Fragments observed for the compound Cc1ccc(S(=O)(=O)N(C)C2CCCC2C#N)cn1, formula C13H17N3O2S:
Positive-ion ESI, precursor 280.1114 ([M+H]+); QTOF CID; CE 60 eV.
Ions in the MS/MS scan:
65.038;5 [C5H5+]
66.046;7 [C5H6+]
67.041;5 [C4H5N+]
70.065;6 [C4H8N+]
78.034;9 [C5H4N+]
82.065;5 [C5H8N+]
92.050;24 [C6H6N+]
93.057;100 [C6H7N+]
